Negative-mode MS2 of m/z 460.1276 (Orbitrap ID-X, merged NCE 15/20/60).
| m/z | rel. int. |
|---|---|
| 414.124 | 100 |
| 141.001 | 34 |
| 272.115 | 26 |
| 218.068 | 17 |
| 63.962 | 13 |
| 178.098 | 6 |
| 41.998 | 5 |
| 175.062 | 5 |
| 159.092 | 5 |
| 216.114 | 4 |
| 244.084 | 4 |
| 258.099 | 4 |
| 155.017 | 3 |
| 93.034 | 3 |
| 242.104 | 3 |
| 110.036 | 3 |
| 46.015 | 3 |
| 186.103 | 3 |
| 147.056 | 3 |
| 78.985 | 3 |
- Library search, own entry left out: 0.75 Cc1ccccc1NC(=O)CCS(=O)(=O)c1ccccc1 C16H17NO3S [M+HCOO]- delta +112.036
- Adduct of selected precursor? [M+HCOO]-
- what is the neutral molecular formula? C19H21N5O4S
- Main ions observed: 414.124 C19H20N5O4S-; 272.115 C13H14N5O2-; 141.001 C6H5O2S-
- What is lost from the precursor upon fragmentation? CH2O2 (formic acid from the adduct) to 414.124
- Which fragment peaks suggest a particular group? 41.998 = cyanate
- Assigned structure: CCC(CS(=O)(=O)c1ccccc1)NC(=O)c1cnn(-c2ccc(=O)[nH]n2)c1C
